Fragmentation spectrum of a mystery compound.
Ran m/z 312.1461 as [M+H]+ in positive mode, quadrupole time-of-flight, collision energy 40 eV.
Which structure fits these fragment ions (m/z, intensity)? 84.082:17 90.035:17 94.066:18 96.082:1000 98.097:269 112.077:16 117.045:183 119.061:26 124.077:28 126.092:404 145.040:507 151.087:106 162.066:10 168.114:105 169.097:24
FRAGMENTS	168.114 C8H14N3O+, 145.040 C8H5N2O+, 126.092 C7H12NO+, 117.045 C7H5N2+, 98.097 C6H12N+, 96.082 C6H10N+
FORMULA	C16H17N5O2
SMILES	c1nc2cc(-c3nc(C4CN5CCCC5CO4)no3)ccc2[nH]1
